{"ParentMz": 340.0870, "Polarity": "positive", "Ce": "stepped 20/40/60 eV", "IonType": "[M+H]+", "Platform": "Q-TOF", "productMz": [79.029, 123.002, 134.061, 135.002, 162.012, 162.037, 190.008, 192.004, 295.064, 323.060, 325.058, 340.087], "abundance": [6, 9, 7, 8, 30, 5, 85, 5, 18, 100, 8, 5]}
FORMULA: C16H13N5O2S
NEUTRAL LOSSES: H3N (ammonia) to 323.060
RDBE: 13
GROUPS: amide; benzene ring; thiazole
SMILES: Cc1ccc(C(N)=O)cc1NC(=O)c1csc(-c2cnccn2)n1
